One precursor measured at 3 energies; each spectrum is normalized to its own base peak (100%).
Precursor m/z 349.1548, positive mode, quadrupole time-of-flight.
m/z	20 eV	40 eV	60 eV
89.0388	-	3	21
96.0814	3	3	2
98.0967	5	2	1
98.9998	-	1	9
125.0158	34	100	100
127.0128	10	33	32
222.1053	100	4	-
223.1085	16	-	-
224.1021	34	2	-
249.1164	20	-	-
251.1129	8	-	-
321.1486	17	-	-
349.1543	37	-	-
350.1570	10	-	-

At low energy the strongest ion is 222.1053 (C13H17ClN+), but at high energy 125.0158 (C7H6Cl+) outgrows it.
Anyone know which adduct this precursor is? [M+H]+
Fragment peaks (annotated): 249.1164 C14H18ClN2+, 222.1053 C13H17ClN+, 125.0158 C7H6Cl+, 89.0388 C7H5+
From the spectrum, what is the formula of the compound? C16H21ClN6O
Q: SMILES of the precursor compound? O=C(Cn1cnnn1)NCC1CCN(Cc2ccccc2Cl)CC1
